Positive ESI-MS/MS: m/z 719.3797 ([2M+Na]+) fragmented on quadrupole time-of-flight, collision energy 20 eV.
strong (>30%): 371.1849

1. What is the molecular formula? C21H24N4O
2. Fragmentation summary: 371.1849 C21H24N4NaO+
